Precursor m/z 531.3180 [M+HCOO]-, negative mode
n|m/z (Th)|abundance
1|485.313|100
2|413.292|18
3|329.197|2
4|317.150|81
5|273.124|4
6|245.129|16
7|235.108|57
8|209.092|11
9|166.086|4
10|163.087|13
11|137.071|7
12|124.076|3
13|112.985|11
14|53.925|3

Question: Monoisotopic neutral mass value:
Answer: 486.3206
Question: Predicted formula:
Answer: C27H42N4O4
Question: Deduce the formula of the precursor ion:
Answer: C28H43N4O6-
Question: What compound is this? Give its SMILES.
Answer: CCOC(=O)c1c(C)[nH]c(C(=O)N2CCC(CC(=O)N3CCN(C4CCCCC4)CC3)CC2)c1C
Question: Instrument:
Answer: Orbitrap ID-X
Question: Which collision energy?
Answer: NCE 15/20/60 merged
